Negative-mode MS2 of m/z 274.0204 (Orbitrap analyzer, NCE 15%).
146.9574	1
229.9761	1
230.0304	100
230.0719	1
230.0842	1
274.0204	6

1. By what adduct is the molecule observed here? [M-H]-
2. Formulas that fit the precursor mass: C12H12Cl2FNO (-1.2 ppm), C6H9F3N3O4P (-2.2 ppm), C10H13NO4S2 (-3.4 ppm), C14H5N5S (+4.0 ppm), C5H9Cl2F2N7 (+4.4 ppm); 18 CHNOPSFCl formulas within 5 ppm
3. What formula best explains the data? C10H13NO4S2
4. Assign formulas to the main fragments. 230.0304 C9H12NO2S2-
5. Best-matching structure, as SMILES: O=C(O)c1cc(S(=O)(=O)N2CCCCC2)cs1
6. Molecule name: 4-(piperidine-1-sulfonyl)thiophene-2-carboxylic acid
